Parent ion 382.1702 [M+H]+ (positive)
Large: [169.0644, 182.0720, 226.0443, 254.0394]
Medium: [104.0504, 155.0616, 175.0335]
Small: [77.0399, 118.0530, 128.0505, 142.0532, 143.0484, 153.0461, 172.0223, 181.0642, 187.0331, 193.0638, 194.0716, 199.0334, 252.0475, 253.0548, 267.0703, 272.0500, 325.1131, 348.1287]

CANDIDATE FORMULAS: C20H23N5OS (+1.6 ppm), C24H25ClFN (-8.0 ppm), C14H28N3O7P (-9.3 ppm); 78 CHNOPSFCl formulas within 10 ppm
FORMULA: C20H23N5OS
SMILES: CC1CN(C(=O)c2csc(-c3cnn(-c4ccccc4)c3)n2)CC(C)N1C
NAME: (2R,6S)-1,2,6-trimethyl-4-[2-(1-phenyl-1H-pyrazol-4-yl)-1,3-thiazole-4-carbonyl]piperazine
INSTRUMENT: Bruker timsTOF Pro 2
COLLISION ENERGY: 60 eV
CCS: 200.2
